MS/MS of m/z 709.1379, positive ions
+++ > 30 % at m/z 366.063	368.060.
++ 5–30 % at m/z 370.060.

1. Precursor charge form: [2M+Na]+
2. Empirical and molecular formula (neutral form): C16H19Cl2NO3
3. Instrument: Bruker timsTOF Pro 2
4. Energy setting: 20/40/60 eV combined
5. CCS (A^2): 256.9
